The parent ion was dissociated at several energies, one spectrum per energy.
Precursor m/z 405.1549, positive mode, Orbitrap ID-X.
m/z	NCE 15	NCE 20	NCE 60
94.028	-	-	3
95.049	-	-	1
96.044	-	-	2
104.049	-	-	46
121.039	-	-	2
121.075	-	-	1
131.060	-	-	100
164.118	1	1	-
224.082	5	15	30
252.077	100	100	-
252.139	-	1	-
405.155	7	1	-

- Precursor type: [M+H]+
- Key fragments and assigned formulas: 252.077 C14H10N3O2+, 224.082 C13H10N3O+, 104.049 C7H6N+
- Best-fit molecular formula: C22H20N4O4
- Can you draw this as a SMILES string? COc1ccc(OC)c(NC(=O)Cn2cccc2-c2nnc(-c3ccccc3)o2)c1
